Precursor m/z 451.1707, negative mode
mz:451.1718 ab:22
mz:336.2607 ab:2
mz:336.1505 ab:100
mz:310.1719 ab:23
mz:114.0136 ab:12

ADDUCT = [M-H]-
FORMULA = C18H28N8O2S2
FRAGMENTS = 336.1505 C15H22N5O2S-, 310.1719 C14H24N5OS-, 114.0136 C3H4N3S-
SMILES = Cc1nnc(NC(=O)NCC2(C)CC(NC(=O)Nc3nnc(C)s3)CC(C)(C)C2)s1
INSTRUMENT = Bruker timsTOF Pro 2
COLLISION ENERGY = 20 eV
CCS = 211.7
